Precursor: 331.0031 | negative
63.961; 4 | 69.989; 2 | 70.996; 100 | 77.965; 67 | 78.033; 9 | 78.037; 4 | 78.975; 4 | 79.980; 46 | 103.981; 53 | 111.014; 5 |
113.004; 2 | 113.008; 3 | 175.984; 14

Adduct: [M-H]-. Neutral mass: 332.0101. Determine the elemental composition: C12H10F2N2O3S2. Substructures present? amide; sulfonamide; benzene ring; thiophene; aryl fluoride. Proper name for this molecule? N-(3,4-difluorophenyl)-3-methyl-5-sulfamoylthiophene-2-carboxamide. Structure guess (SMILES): Cc1cc(S(N)(=O)=O)sc1C(=O)Nc1ccc(F)c(F)c1. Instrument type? Bruker timsTOF Pro 2. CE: 60 eV. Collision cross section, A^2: 168.7.
